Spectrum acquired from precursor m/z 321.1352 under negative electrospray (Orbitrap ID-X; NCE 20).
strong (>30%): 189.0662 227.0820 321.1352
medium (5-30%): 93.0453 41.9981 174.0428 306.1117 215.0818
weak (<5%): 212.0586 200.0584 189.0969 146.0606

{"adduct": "[M-H]-", "formula": "C18H18N4O2", "smiles": "COc1ccc2cc(C(=O)NC3CN(c4ccccn4)C3)[nH]c2c1"}
